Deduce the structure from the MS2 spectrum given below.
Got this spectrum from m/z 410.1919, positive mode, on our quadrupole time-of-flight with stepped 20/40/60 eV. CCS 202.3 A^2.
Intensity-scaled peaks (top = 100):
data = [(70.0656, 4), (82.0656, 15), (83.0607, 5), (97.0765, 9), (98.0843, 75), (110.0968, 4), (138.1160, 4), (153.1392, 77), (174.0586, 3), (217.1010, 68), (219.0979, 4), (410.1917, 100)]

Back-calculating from [M+H]+, 410.1919 - 1.0073 yields a neutral mass of 409.1846 Da.
Formula: C20H28FN3O3S, +2.6 ppm, RDBE 8 (one of 104 candidates at 10 ppm).
Top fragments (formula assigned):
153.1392 C9H17N2+, loss of C11H12FNO3S
138.1160 C8H14N2+, loss of C12H15FNO3S
98.0843 C5H10N2+, loss of C15H19FNO3S
97.0765 C5H9N2+, loss of C15H20FNO3S
83.0607 C4H7N2+, loss of C16H22FNO3S
82.0656 C5H8N+, loss of C15H21FN2O3S
70.0656 C4H8N+, loss of C16H21FN2O3S
Bond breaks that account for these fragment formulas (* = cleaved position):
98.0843 *CN1CCN(*)CC1
97.0765 *CN1CCN(*)CC1
83.0607 *N1CCN(*)CC1
70.0656 *CN(*)C1CC1
Assigned: N-cyclopropyl-2-[4-(1,1-dioxo-1lambda6-thiolan-3-yl)piperazin-1-yl]-N-[(2-fluorophenyl)methyl]acetamide / C20H28FN3O3S / O=C(CN1CCN(C2CCS(=O)(=O)C2)CC1)N(Cc1ccccc1F)C1CC1
